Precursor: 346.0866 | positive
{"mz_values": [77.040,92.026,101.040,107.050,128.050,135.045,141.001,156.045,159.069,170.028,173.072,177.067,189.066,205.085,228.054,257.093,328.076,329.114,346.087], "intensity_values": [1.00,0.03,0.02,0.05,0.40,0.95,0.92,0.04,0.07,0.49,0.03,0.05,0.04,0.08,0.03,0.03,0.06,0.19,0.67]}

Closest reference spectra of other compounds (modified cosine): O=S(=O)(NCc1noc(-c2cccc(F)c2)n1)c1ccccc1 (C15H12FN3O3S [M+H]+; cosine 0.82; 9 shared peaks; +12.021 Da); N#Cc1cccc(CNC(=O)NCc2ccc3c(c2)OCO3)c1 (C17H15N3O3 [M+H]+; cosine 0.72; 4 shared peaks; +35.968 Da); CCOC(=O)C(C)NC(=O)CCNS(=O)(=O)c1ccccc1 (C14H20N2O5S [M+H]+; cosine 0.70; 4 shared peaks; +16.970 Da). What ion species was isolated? [M+H]+. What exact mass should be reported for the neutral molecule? 345.0783. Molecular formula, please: C16H15N3O4S. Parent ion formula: C16H16N3O4S+. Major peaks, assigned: 328.076 C16H14N3O3S+, 170.028 C7H8NO2S+, 141.001 C6H5O2S+, 107.050 C7H7O+, 77.040 C6H5+. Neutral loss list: H2O (water) to 328.076. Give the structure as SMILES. COc1ccc(-c2nc(CNS(=O)(=O)c3ccccc3)no2)cc1. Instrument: Bruker timsTOF Pro 2. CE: 20/40/60 eV combined. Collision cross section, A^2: 177.6.
